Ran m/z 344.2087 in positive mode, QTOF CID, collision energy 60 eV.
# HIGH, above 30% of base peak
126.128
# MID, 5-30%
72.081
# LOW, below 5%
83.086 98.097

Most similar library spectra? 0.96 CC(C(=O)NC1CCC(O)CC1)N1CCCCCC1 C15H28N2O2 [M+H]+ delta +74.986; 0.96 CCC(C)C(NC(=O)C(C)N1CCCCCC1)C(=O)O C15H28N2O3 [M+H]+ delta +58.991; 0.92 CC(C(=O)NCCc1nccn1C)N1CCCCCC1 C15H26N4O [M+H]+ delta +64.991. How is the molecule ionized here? [M+H]+. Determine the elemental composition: C18H25N5O2. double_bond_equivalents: 9. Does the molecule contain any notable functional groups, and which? amide, tertiary amine, pyridine. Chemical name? 2-(azepan-1-yl)-N-{2-[5-(pyridin-2-yl)-1,2,4-oxadiazol-3-yl]ethyl}propanamide. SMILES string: CC(C(=O)NCCc1noc(-c2ccccn2)n1)N1CCCCCC1.
